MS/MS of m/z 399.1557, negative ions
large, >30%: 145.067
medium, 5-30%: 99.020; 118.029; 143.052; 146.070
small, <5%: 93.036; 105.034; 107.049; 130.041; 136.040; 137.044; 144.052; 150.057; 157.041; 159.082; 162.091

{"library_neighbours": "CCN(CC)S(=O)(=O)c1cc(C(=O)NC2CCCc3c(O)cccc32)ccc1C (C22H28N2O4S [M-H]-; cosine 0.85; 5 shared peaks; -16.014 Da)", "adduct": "[M+HCOO]-", "candidate_formulas": "C20H22N2O4 (-1.3 ppm), C21H23FN2S (+2.5 ppm), C10H23FN8O3S (-6.5 ppm), C18H27FN2S2 (-7.0 ppm); 66 CHNOPSFCl formulas within 10 ppm", "formula": "C20H22N2O4", "fragments": "145.067 C10H9O-, 143.052 C10H7O-, 99.020 C3H3N2O2-", "rdbe": "11", "groups": "amide; phenol; methoxy; benzene ring", "name": "N-(5-hydroxy-1,2,3,4-tetrahydronaphthalen-1-yl)-2-[(2-methoxyphenyl)formamido]acetamide", "smiles": "COc1ccccc1C(=O)NCC(=O)NC1CCCc2c(O)cccc21", "instrument": "Bruker timsTOF Pro 2", "collision_energy": "60 eV", "ccs": "188.9"}
